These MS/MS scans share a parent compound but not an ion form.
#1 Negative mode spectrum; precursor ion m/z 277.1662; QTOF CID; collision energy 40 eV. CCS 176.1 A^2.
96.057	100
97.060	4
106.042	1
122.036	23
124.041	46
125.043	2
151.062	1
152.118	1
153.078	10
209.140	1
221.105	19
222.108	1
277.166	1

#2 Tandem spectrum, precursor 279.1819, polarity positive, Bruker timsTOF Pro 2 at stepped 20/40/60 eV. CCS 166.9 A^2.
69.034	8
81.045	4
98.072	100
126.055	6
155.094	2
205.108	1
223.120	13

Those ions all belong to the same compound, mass 278.1735 from 277.1662 as [M-H]-; 278.1746 from 279.1819 as [M+H]+.
1. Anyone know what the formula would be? C14H22N4O2
2. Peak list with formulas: from the [M+H]+ precursor, 223.120 C10H15N4O2+, 126.055 C6H8NO2+, 98.072 C4H8N3+, 81.045 C4H5N2+, 69.034 C4H5O+
3. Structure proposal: Cc1cc(NC(=O)CNC(=O)C2CC2)n(C(C)(C)C)n1
